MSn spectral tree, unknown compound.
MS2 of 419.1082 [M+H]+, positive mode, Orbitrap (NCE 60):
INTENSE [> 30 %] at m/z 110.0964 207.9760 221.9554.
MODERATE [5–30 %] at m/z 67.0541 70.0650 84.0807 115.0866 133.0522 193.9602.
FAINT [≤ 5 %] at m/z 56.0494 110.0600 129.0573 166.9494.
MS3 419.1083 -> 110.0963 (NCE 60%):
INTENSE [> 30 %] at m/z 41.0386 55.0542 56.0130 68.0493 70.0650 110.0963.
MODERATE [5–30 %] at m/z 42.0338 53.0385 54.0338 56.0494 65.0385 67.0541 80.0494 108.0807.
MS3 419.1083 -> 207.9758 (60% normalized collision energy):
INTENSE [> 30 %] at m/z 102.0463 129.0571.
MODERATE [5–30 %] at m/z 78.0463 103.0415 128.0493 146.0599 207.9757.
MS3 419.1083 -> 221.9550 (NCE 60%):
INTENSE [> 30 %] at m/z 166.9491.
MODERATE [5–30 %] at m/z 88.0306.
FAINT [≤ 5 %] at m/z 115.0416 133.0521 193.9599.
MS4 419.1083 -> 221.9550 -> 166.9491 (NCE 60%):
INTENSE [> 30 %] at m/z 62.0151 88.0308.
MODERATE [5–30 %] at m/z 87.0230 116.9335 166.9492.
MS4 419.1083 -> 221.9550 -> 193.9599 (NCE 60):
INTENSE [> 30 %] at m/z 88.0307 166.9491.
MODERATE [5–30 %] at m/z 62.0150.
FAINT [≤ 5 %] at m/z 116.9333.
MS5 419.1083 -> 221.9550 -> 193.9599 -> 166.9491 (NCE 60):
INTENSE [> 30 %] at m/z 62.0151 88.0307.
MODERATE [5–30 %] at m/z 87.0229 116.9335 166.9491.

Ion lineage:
C19H24BrN4O2+ -(C12H12BrN3O2)-> C7H12N+
C19H24BrN4O2+ -(C10H19N3O)-> C9H5BrNO+ -(C2HNO)-> C7H4Br+
C19H24BrN4O2+ -(C10H19N3O)-> C9H5BrNO+ -(CO)-> C8H5BrN+ -(CHN)-> C7H4Br+
formula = C19H23BrN4O2
name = 1-[1-(4-bromo-1H-indole-2-carbonyl)piperidin-4-yl]pyrrolidine-2-carboxamide
smiles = NC(=O)C1CCCN1C1CCN(C(=O)c2cc3c(Br)cccc3[nH]2)CC1
